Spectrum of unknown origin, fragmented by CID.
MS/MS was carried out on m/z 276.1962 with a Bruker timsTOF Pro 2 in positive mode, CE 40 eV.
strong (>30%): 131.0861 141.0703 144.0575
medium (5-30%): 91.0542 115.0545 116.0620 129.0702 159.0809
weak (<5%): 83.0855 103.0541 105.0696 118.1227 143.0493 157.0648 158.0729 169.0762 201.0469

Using [M+H]+, the arithmetic 276.1962 - 1.0073 gives 275.1889 Da for M.
Within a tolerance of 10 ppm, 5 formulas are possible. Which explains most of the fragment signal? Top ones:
C17H25NO2 +1.4 ppm, 72%
C14H26FNO3 -2.7 ppm, 2%
C12H26ClN5 +4.5 ppm, 32%
C10H22FN7O +7.0 ppm, 64%
The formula C17H25NO2 best accounts for the observed fragments, at +1.4 ppm and RDBE 6.
Explaining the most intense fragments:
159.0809 C11H11O+, loss of C6H15NO
144.0575 C10H8O+, loss of C7H18NO
141.0703 C11H9+, loss of C6H17NO2
131.0861 C10H11+, loss of C7H15NO2
129.0702 C10H9+, loss of C7H17NO2
116.0620 C9H8+, loss of C8H18NO2
115.0545 C9H7+, loss of C8H19NO2
91.0542 C7H7+, loss of C10H19NO2; benzyl/tropylium
83.0855 C6H11+, loss of C11H15NO2
Fragment-to-structure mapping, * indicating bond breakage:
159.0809 *C(=O)C1CC1c1ccccc1C
144.0575 *C(=O)C1CC1c1ccccc1*
131.0861 *C1CC1c1ccccc1C
129.0702 *C1CC1c1ccccc1C
Structure: CC(C)CC(CO)NC(=O)C1CC1c1ccccc1C (C17H25NO2).
